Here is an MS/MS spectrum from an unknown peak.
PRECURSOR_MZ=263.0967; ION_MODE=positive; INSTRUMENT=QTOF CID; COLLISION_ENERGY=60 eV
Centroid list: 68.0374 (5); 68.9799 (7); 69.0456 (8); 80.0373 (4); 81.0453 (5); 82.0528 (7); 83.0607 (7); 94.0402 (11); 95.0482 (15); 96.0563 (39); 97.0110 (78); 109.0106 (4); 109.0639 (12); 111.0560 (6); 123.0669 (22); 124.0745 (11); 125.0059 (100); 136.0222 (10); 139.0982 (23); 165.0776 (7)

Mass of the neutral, [M+H]+ basis: 263.0967 - 1.0073 = 262.0894 Da
Formula: C12H14N4OS, +2.3 ppm, RDBE 8 (one of 23 candidates at 10 ppm).
Candidate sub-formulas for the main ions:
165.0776 C7H9N4O+, loss of C5H6S
139.0982 C6H11N4+, loss of C6H4OS
125.0059 C6H5OS+, loss of C6H10N4
123.0669 C5H7N4+, loss of C7H8OS
97.0110 C5H5S+, loss of C7H10N4O
96.0563 C4H6N3+, loss of C8H9NOS
94.0402 C4H4N3+, loss of C8H11NOS
Compound: N-[4-(dimethylamino)pyrimidin-5-yl]-4-methylthiophene-3-carboxamide. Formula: C12H14N4OS. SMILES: Cc1cscc1C(=O)Nc1cncnc1N(C)C.
